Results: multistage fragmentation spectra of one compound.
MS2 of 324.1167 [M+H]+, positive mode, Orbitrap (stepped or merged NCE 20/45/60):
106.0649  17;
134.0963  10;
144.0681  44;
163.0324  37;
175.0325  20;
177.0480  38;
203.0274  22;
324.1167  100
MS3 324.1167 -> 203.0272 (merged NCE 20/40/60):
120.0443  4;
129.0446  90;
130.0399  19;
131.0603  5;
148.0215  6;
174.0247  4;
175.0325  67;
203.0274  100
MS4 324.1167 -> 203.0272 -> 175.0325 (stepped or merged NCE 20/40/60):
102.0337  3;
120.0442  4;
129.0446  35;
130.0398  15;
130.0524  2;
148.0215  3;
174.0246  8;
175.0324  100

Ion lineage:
C18H18N3OS+ -(C8H11N)-> C10H7N2OS+ -(CO)-> C9H7N2S+
1. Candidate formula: C18H17N3OS
2. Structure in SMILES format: CCc1ccc(NC(=O)CSc2ncnc3ccccc23)cc1
3. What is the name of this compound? N-(4-ethylphenyl)-2-(quinazolin-4-ylsulfanyl)acetamide
